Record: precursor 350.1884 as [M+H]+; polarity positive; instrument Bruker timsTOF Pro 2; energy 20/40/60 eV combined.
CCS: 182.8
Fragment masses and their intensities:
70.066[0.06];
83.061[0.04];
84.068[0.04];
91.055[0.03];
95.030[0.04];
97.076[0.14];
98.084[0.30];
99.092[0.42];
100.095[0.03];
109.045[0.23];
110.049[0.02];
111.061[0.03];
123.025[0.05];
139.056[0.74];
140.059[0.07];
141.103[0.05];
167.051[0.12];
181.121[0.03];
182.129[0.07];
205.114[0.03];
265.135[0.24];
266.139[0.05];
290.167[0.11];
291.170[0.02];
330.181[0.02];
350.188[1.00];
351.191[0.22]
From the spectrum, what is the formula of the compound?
C18H24FN3O3
Structure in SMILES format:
C=CCNC(=O)CN1CCN(C(C(=O)OC)c2ccc(F)cc2)CC1
